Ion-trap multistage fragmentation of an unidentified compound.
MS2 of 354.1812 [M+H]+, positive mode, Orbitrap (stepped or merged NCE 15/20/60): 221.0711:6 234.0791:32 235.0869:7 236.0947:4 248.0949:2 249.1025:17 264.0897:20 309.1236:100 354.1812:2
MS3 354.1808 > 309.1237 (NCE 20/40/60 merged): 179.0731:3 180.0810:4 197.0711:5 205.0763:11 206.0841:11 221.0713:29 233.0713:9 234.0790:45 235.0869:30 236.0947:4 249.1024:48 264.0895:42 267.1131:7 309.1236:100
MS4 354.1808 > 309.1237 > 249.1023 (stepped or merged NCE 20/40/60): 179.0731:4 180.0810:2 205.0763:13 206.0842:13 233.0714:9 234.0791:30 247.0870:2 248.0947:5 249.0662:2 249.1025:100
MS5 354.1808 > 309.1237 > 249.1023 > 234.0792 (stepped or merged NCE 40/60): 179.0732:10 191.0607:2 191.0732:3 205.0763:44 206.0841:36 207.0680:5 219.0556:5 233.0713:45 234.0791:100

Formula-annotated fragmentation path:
C20H24N3O3+ -(C2H7N)-> C18H17N2O3+ -(C2H4O2)-> C16H13N2O+ -(CH3)-> C15H10N2O+
Identify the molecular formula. C20H23N3O3. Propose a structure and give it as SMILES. COc1cc(-c2cn(C)c(=O)c3cnccc23)cc(OC)c1CN(C)C.
